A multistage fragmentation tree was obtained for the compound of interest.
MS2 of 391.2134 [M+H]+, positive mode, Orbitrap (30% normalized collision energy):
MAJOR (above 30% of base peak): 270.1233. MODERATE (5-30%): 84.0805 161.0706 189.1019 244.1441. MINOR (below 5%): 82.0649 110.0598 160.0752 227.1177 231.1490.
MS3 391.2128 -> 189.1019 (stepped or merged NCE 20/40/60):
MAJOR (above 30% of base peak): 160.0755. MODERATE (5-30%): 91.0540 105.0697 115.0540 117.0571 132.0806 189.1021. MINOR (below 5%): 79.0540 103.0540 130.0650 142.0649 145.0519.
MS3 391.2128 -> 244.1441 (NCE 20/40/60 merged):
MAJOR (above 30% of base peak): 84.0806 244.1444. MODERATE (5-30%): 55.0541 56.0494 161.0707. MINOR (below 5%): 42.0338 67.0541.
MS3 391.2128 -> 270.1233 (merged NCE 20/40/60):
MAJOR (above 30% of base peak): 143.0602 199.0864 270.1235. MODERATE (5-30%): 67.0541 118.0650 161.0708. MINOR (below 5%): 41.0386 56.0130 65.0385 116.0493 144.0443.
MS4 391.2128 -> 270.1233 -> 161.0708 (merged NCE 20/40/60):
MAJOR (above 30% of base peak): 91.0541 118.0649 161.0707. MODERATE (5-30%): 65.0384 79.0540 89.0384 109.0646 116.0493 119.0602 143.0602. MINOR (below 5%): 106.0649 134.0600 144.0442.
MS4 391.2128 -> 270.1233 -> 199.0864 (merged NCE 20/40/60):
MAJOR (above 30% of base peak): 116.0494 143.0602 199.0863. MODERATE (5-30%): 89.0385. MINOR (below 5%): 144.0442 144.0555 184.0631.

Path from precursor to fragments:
C23H27N4O2+ -(C12H14N2O)-> C11H13N2O+
C23H27N4O2+ -(C9H9NO)-> C14H18N3O+
C23H27N4O2+ -(C8H11N)-> C15H16N3O2+ -(C6H7NO)-> C9H9N2O+
C23H27N4O2+ -(C8H11N)-> C15H16N3O2+ -(C3H5NO)-> C12H11N2O+
1. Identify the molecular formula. C23H26N4O2
2. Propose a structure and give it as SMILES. c1c(C)cc(C)cc1NC(=O)N1CCC(n2cnc3ccc(C)cc3c2=O)CC1
3. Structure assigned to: N-(3,5-DIMETHYLPHENYL)-4-(6-METHYL-4-OXO-3,4-DIHYDROQUINAZOLIN-3-YL)PIPERIDINE-1-CARBOXAMIDE
